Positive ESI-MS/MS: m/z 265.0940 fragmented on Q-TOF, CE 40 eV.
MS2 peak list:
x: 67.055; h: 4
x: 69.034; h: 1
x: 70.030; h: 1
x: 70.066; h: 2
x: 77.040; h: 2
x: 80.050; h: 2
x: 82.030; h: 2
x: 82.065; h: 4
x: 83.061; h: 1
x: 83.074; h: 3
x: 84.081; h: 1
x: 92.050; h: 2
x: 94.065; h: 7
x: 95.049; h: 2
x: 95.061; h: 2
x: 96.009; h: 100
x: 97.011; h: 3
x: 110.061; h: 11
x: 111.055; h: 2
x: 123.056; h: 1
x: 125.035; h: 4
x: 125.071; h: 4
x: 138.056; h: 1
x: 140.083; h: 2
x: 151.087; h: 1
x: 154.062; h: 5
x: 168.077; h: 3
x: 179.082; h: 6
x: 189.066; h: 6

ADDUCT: [M+H]+
NEUTRAL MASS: 264.0859
PRECURSOR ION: C11H13N4O4+
FRAGMENTS: 110.061 C6H8NO+, 96.009 C4H2NO2+, 94.065 C6H8N+
FORMULA: C11H12N4O4
RDBE: 8
GROUPS: amide, piperidine
SMILES: [nH]1nc(C2CCCN(C(=O)c3ccon3)C2)oc1=O
NAME: 5-[1-(1,2-oxazole-3-carbonyl)piperidin-3-yl]-2,3-dihydro-1,3,4-oxadiazol-2-one
